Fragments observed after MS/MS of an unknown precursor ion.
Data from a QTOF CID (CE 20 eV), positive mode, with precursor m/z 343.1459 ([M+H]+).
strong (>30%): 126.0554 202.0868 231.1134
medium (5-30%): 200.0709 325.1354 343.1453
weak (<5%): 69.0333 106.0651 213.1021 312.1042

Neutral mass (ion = [M+H]+): 343.1459 - 1.0073 = 342.1386 Da.
Elemental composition C19H19FN2O3 (+1.9 ppm, RDBE 11), picked from 67 formulas within 10 ppm.
With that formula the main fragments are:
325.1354 C19H18FN2O2+, loss of water (H2O)
213.1021 C13H13N2O+, loss of C6H7FO2
202.0868 C12H12NO2+, loss of C7H8FNO
200.0709 C12H10NO2+, loss of C7H10FNO
126.0554 C6H8NO2+, loss of C13H12FNO
106.0651 C7H8N+, loss of C12H12FNO3
69.0333 C4H5O+, loss of C15H15FN2O2
Conclusion: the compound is CNC(=O)C1(C(=O)Nc2cccc(COc3cccc(F)c3)c2)CC1, formula C19H19FN2O3.
